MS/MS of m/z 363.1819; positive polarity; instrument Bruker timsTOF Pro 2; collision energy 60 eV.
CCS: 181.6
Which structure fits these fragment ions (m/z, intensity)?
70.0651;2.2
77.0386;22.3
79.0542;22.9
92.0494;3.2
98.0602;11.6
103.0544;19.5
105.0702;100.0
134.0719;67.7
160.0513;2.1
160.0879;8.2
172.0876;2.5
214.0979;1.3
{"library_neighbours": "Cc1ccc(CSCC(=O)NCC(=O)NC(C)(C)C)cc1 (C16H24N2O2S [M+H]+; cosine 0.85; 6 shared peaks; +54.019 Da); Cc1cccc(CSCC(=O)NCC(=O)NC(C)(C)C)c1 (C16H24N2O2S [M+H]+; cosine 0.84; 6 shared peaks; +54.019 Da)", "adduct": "[M+H]+", "candidate_formulas": "C18H31FO2S2 (-0.9 ppm), C21H22N4O2 (+1.0 ppm), C13H26N6O4S (+2.8 ppm), C18H32ClO3P (-8.7 ppm); 67 CHNOPSFCl formulas within 10 ppm", "formula": "C21H22N4O2", "fragments": "160.0879 C9H10N3+; 134.0719 C7H8N3+; 105.0702 C8H9+; 103.0544 C8H7+; 98.0602 C5H8NO+; 79.0542 C6H7+; 77.0386 C6H5+", "diagnostic_ions": "77.0386 = phenyl", "smiles": "N1C(=O)CCCC1C(=O)Nc1nc2ccccc2n1C(C)c1ccccc1"}
